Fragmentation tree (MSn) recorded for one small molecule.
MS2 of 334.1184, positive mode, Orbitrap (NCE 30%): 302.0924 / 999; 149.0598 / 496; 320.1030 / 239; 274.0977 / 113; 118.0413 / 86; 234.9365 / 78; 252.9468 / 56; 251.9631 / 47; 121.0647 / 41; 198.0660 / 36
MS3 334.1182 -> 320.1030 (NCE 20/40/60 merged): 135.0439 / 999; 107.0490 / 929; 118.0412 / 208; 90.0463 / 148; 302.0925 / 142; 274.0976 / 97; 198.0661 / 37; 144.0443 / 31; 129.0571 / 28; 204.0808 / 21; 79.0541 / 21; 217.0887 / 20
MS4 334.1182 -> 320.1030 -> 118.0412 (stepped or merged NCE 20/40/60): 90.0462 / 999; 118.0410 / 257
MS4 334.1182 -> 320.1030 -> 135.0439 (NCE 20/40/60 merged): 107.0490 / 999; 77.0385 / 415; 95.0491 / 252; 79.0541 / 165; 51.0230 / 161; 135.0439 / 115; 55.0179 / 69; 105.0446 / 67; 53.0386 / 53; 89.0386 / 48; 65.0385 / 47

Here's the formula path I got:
C19H16N3O3+ -(CH2)-> C18H14N3O3+ -(C10H8N3O2)-> C8H6O+
C19H16N3O3+ -(CH2)-> C18H14N3O3+ -(C10H7N3O)-> C8H7O2+
Q: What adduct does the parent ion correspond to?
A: [M+H]+
Q: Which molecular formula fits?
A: C19H15N3O3
Q: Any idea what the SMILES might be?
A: COC(=O)c1ccc(Cn2c(-c3nnco3)cc3ccccc32)cc1
